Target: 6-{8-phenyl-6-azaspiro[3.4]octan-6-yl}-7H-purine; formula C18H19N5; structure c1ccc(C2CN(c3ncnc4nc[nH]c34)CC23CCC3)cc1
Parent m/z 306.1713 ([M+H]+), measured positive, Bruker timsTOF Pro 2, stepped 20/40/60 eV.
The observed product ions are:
**HIGH (over 30%)** 148.062 [C6H6N5+], 306.173 [C18H20N5+]
**MID (5 to 30%)** 91.055 [C7H7+], 119.036 [C5H3N4+], 121.051 [C5H5N4+], 128.063 [C10H8+], 136.062 [C5H6N5+], 278.141 [C16H16N5+]
**LOW (up to 5%)** 94.041, 115.055 [C9H7+], 187.085 [C9H9N5+]
Collision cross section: 176.5
